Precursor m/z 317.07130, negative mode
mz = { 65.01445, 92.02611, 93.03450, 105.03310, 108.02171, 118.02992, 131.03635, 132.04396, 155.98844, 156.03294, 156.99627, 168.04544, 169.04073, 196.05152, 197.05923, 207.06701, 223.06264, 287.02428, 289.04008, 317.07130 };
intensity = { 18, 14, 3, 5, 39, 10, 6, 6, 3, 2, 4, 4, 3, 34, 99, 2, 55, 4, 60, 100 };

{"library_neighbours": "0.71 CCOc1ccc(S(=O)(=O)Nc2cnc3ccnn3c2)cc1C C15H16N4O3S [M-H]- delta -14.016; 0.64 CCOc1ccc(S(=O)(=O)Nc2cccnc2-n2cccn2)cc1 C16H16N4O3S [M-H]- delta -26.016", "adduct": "[M-H]-", "neutral_mass": "318.0787", "formula": "C14H14N4O3S", "groups": "sulfonamide, benzene ring, pyrazole, pyrimidine", "smiles": "CCOc1ccccc1S(=O)(=O)Nc1cnc2ccnn2c1", "instrument": "Orbitrap ID-X, MSn scans merged into one pseudo-MS2", "collision_energy": "stepped or merged NCE 20/40/45/60"}
